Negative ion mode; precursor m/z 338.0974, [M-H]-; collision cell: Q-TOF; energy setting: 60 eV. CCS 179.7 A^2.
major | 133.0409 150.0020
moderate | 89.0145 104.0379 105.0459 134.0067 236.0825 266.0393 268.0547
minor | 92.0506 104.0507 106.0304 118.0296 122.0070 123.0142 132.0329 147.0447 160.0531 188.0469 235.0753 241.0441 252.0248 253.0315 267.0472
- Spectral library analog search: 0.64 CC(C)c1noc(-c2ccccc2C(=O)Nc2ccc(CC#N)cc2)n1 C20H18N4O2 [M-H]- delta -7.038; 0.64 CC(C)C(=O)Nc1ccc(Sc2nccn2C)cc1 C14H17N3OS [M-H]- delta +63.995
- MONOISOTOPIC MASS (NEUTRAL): 339.1041
- MolecularFormula: C18H17N3O2S
- Give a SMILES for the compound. C=CCSc1ccccc1NC(=O)Cn1ccc(C)c(C#N)c1=O
